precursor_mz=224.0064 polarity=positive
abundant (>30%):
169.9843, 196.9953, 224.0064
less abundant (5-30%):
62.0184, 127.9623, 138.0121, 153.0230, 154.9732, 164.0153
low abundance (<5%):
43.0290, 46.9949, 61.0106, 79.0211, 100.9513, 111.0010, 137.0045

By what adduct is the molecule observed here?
[M+H]+
Mass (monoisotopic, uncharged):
222.9986
Formulas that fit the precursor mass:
C8H11Cl2NS (+0.9 ppm), C5H6ClN3O5 (-2.1 ppm), C7H5N5S2 (+2.2 ppm), C11H4ClF2N (-4.1 ppm), C5H7FN3O2PS (+4.8 ppm); 6 CHNOPSFCl formulas within 5 ppm
Empirical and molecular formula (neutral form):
C7H5N5S2
What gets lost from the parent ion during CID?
CHN (hydrogen cyanide) to 196.9953
2D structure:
c1(N)nc(N)c(SC#N)cc1SC#N
MS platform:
Orbitrap ID-X
Which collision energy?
merged NCE 20/45/60
